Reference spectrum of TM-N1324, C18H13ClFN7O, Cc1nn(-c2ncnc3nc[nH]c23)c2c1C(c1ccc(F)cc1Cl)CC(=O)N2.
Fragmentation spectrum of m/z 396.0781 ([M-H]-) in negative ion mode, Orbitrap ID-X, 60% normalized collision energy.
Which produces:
Mass	norm. int.	label
92.0249	3	C4H2N3-
117.0201	14	C5HN4-
119.0357	3	C5H3N4-
133.0389	10
134.0355	3	C6H4N3O-
134.0467	6
144.0309	4
148.0510	6	C7H6N3O-
158.0468	5
183.0418	5	C8H3N6-
211.0619	3
223.0489	4
223.0731	3	C11H7N6-
224.0449	4
224.0671	8	C10H6N7-
225.0519	3	C10H5N6O-
239.0675	2	C11H7N6O-
240.0629	3	C10H6N7O-
251.0546	4	C11H5N7O-
266.0785	100	C12H8N7O-
